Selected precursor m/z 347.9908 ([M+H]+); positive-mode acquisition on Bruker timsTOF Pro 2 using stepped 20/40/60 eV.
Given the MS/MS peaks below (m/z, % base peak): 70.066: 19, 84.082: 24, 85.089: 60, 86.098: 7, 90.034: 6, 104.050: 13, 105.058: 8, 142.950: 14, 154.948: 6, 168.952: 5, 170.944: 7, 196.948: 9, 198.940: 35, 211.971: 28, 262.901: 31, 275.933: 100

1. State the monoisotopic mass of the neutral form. 346.9827
2. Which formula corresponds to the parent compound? C12H14BrNO4S
3. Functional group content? carboxylic acid, sulfonamide, benzene ring, aryl bromide
4. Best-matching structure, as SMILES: C=C(C)CN(C)S(=O)(=O)c1cc(Br)ccc1C(=O)O
